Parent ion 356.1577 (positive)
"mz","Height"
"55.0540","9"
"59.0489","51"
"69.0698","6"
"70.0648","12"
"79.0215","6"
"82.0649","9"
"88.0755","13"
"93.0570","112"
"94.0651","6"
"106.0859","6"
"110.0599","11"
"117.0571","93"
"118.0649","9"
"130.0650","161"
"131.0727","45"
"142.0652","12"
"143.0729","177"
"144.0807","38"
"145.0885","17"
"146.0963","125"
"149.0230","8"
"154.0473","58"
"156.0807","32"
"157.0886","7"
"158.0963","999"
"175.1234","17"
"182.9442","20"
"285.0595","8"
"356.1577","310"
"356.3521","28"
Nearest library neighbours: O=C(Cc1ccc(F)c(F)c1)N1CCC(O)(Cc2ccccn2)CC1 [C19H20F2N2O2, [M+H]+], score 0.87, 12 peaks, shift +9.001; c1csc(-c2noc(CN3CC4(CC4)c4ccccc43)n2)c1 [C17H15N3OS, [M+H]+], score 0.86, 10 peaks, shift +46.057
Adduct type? [M+H-H2O]+
Calc. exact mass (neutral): 373.1613
Which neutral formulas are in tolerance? C16H33Cl2NO2S (+0.2 ppm), C14H27Cl2F2N5 (-0.5 ppm), C15H33ClNO3PS (+0.7 ppm), C17H22F3N3O3 (-0.9 ppm), C20H21F2N3O2 (+2.2 ppm); 38 CHNOPSFCl formulas within 5 ppm
Neutral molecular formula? C17H22F3N3O3
Index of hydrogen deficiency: 7
Which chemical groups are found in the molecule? amide, alcohol, pyridine, piperidine, trifluoromethyl
Identify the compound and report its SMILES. CC(C)(NC(=O)C(F)(F)F)C(=O)N1CCC(O)(Cc2ccccn2)CC1
Instrument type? Orbitrap ID-X
CE: NCE 20/45/60 merged
